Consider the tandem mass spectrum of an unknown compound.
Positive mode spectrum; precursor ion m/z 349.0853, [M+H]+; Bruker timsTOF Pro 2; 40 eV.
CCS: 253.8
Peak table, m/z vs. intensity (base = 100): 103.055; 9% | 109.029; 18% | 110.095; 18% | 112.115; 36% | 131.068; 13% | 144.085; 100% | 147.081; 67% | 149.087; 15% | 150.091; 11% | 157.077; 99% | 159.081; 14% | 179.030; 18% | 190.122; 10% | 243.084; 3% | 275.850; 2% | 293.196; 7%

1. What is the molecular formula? C16H16N2O5S
2. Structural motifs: ester; amide; lactam; methoxy; furan; thiophene
3. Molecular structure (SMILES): c1coc(C)c1C(=O)NC1CCN(c2sccc2C(=O)OC)C1=O
